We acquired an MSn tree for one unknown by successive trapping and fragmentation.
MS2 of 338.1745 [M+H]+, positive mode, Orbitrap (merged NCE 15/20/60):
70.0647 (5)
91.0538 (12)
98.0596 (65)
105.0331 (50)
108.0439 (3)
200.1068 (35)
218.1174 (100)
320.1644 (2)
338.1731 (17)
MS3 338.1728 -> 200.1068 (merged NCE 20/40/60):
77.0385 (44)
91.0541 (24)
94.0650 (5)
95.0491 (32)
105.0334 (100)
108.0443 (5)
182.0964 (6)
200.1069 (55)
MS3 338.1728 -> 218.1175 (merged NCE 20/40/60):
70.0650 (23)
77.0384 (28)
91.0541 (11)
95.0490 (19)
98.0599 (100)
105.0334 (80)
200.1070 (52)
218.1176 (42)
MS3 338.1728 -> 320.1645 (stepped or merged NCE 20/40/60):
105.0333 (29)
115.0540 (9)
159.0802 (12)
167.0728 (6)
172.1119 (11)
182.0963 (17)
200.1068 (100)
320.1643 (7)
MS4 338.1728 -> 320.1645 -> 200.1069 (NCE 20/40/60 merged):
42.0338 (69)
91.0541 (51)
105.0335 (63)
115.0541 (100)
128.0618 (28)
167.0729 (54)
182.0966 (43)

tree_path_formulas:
C21H24NO3+ -(C8H10O2)-> C13H14NO+
C21H24NO3+ -(C8H8O)-> C13H16NO2+
C21H24NO3+ -(H2O)-> C21H22NO2+ -(C8H8O)-> C13H14NO+
Question: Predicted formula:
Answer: C21H23NO3
Question: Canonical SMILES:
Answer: CN1C(CC(=O)c2ccccc2)CC(O)C1CC(=O)c1ccccc1
